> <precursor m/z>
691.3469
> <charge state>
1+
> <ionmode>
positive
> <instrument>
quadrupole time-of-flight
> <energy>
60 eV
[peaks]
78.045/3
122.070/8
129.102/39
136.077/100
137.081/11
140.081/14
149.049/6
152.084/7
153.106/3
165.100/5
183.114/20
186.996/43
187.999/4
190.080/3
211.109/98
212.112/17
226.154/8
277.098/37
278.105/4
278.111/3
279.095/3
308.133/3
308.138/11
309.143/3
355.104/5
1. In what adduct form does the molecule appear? [2M+H]+
2. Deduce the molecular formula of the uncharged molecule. C18H23N3O4
3. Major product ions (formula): 211.109 C10H15N2O3+, 183.114 C9H15N2O2+, 149.049 C8H7NO2+, 136.077 C8H10NO+, 129.102 C6H13N2O+
4. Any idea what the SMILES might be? COc1ccc(N2CC(C(=O)N(C)C3CCN(C)C3=O)CC2=O)cc1
